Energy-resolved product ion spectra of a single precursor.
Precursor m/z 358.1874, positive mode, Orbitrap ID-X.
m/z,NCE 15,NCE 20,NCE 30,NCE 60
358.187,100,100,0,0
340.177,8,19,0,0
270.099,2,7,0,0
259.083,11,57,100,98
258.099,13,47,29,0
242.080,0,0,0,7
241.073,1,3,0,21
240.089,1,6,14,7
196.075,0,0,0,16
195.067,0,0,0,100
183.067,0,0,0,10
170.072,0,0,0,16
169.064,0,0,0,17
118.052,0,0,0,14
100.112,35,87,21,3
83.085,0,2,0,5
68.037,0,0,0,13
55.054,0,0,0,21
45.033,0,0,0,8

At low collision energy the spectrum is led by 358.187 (C18H24N5O3+); at high energy, 195.067 (C11H7N4+) takes over.
Adduct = [M+H]+
Formula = C18H23N5O3
Name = Olorinab
Smiles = CC(C)(C)C(CO)NC(=O)c1nn(-c2c[n+]([O-])ccn2)c2c1CC1CC21
